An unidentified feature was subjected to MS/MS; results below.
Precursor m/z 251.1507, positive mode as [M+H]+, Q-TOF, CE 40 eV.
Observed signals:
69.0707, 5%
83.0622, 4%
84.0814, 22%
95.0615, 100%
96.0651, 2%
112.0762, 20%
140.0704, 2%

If [M+H]+ is correct, the neutral compound is 251.1507 - 1.0073 = 250.1434 Da.
Mass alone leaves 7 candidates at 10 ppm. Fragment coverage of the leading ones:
C12H18N4O2 +1.8 ppm, 99%
C9H19FN4O3 -2.8 ppm, 97%
C10H23N2O3P -4.8 ppm, 97%
C7H19ClN8 +5.2 ppm, 34%
C11H23ClN2O2 -5.5 ppm, 17%
Result: C12H18N4O2 (+1.8 ppm, RDBE 6). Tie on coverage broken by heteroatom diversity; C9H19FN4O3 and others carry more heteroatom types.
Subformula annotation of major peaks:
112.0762 C6H10NO+, loss of C6H9N3O
95.0615 C5H7N2+, loss of C7H12N2O2
84.0814 C5H10N+, loss of C7H9N3O2; tetrahydropyridinium (piperidine type)
83.0622 C4H7N2+, loss of C8H12N2O2
69.0707 C5H9+, loss of C7H10N4O2
Q: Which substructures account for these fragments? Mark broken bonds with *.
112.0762 *C1(C)CCCNC1=O
95.0615 *Cc1c[nH]nc1C
83.0622 *c1c[nH]nc1C
Output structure Cc1n[nH]cc1CNC(=O)C1(C)CCCNC1=O, formula C12H18N4O2.
